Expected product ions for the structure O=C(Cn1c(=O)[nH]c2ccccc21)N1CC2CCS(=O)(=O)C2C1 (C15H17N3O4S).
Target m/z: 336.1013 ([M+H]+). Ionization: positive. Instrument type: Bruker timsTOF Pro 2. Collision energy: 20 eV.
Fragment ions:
336.1018 88 C15H18N3O4S+
175.0512 100 C9H7N2O2+
164.0544 3
162.0594 65 C6H12NO2S+
147.0561 86 C8H7N2O+
119.0613 2 C7H7N2+
